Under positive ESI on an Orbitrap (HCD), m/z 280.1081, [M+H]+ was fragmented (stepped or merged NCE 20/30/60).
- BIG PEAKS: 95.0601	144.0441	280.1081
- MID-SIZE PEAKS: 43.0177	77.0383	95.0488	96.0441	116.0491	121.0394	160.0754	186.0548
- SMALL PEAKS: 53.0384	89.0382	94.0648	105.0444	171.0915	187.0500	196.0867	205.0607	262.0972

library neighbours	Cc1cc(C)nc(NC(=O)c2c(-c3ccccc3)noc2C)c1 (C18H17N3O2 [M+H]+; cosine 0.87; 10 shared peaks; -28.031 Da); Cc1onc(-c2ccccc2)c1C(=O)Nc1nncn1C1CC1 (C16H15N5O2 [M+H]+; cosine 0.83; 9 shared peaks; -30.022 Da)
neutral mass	279.1008
formula	C16H13N3O2
smiles	Cc1onc(-c2ccccc2)c1C(=O)Nc1ccncc1
